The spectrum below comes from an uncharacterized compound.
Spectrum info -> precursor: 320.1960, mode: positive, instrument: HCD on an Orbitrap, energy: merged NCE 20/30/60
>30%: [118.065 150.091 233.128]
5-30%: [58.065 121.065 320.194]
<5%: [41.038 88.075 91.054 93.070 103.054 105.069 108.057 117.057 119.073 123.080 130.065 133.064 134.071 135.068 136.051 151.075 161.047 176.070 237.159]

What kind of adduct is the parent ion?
[M+H]+
Composition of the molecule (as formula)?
C17H25N3O3
Structure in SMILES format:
COc1ccccc1C(CNC(=O)NC1CC1)N1CCOCC1
